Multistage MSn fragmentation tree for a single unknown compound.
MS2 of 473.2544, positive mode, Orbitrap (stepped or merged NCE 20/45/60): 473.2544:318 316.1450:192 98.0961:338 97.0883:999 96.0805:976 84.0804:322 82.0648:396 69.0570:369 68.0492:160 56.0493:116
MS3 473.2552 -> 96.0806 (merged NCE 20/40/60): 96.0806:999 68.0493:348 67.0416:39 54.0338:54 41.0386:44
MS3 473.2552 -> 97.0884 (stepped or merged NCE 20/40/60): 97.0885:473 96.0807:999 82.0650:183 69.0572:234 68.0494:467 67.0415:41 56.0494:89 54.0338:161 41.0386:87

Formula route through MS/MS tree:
C28H33N4O3+ -(C22H23N3O3)-> C6H10N+
C28H33N4O3+ -(C22H22N3O3)-> C6H11N+
adduct	[M+H]+
formula	C28H32N4O3
smiles	C1=CCOCc2cc(ccc2OCCN2CCCC2)Nc2nccc(n2)-c2cccc(c2)COC1
name	Pacritinib
